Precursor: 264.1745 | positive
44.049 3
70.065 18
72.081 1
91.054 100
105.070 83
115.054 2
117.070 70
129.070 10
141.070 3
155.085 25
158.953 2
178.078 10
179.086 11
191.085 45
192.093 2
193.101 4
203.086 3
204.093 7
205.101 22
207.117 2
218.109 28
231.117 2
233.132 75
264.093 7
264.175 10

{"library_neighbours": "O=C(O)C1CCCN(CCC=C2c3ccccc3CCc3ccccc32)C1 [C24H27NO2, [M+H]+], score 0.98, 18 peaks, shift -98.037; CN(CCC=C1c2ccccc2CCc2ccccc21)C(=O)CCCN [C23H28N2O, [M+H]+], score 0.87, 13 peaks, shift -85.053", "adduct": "[M+H]+", "candidate_formulas": "C19H21N (-0.7 ppm), C9H19F2N7 (+0.8 ppm), C11H25N3O2S (+1.8 ppm)", "formula": "C19H21N", "fragments": "233.132 C18H17+, 105.070 C8H9+, 91.054 C7H7+", "diagnostic_ions": "91.054 = benzyl/tropylium", "class": "Benzenoids > Dibenzocycloheptenes", "groups": "secondary amine; benzene ring", "name": "nortriptyline", "smiles": "CNCCC=C1c2ccccc2CCc2ccccc21", "instrument": "Orbitrap ID-X", "collision_energy": "NCE 30%"}
